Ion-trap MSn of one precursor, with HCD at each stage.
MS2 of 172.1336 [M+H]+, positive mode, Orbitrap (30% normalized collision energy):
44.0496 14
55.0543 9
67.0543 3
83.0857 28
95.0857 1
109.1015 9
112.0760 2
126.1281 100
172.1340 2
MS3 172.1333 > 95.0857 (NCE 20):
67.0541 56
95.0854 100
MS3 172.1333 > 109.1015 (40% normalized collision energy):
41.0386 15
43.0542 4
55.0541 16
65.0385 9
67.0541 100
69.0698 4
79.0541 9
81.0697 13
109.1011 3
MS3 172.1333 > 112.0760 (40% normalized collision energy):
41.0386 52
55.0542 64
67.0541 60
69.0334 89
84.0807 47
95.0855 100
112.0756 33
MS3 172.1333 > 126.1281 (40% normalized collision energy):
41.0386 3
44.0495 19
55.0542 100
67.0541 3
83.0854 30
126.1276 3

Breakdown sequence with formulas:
C9H18NO2+ -(C2H7NO2)-> C7H11+
C9H18NO2+ -(CH5NO2)-> C8H13+
C9H18NO2+ -(C3H8O)-> C6H10NO+
C9H18NO2+ -(CH2O2)-> C8H16N+
formula	C9H17NO2
class	Carboxylic acids and derivatives
smiles	NC(CC1CCCCC1)C(=O)O
